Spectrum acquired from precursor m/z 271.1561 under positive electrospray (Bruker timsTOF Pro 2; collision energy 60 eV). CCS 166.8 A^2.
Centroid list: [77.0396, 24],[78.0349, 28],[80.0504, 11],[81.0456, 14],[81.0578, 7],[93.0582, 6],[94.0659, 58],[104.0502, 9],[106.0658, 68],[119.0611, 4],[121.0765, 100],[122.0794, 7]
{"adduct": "[M+H]+", "candidate_formulas": "C15H18N4O (+2.8 ppm), C13H23N2O2P (-3.3 ppm), C14H23ClN2O (-4.0 ppm), C12H24F2O2S (+8.6 ppm); 16 CHNOPSFCl formulas within 10 ppm", "formula": "C15H18N4O", "fragments": "121.0765 C7H9N2+; 106.0658 C7H8N+; 94.0659 C6H8N+; 78.0349 C5H4N+; 77.0396 C6H5+", "smiles": "O=C(NCCc1ccccn1)C1CCCc2[nH]ncc21"}
